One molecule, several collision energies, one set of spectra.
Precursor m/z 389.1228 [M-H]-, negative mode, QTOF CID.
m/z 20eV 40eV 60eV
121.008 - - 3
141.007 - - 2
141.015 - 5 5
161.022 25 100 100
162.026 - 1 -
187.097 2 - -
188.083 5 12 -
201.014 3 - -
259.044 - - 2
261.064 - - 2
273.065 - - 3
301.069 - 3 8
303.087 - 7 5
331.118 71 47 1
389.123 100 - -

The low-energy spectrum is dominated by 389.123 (C19H16F3N4O2-), the high-energy spectrum by 161.022 (C7H4F3O-).
Question: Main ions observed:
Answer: 331.118 C17H14F3N4-, 161.022 C7H4F3O-
Question: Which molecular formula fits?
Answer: C19H17F3N4O2
Question: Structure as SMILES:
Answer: CCn1cnnc1-c1cccc(NC(=O)COc2cccc(C(F)(F)F)c2)c1
Question: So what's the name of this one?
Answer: N-[3-(4-ethyl-4H-1,2,4-triazol-3-yl)phenyl]-2-[3-(trifluoromethyl)phenoxy]acetamide
